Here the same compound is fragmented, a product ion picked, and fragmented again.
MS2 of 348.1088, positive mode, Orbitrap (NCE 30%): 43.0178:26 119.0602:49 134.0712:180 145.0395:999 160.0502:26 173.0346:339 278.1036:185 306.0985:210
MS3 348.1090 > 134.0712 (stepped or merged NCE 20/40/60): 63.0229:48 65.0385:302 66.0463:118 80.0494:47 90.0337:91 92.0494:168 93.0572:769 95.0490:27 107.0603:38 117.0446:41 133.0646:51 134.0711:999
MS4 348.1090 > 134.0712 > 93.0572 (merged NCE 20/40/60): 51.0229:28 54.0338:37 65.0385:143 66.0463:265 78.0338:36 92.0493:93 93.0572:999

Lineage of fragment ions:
C18H14N5O3+ -(C11H6N2O3)-> C7H8N3+ -(CHN2)-> C6H7N+
{"adduct": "[M+H]+", "formula": "C18H13N5O3", "smiles": "c1c(NC(=O)c2ccc(-c3ncon3)cc2)cccc1-c1noc(C)n1"}
